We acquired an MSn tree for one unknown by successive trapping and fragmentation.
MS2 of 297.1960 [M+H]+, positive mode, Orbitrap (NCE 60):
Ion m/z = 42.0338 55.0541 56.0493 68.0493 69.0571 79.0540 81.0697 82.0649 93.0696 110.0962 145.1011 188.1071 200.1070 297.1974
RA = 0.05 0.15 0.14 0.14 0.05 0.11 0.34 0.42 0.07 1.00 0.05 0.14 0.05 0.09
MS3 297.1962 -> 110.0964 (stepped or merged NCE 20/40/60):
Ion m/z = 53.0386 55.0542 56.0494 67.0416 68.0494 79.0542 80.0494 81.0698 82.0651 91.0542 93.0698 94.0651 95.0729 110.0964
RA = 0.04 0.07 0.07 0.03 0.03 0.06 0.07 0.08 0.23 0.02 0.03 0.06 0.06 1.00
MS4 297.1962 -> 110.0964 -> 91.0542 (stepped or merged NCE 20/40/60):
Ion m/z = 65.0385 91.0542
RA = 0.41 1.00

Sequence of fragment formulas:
C19H25N2O+ -(C12H13NO)-> C7H12N+ -(H5N)-> C7H7+
Formula: C19H24N2O
Smiles: c1ccc2c3c1CCCC3CN(C1CN3CCC1CC3)C2=O
Name: Palonosetron
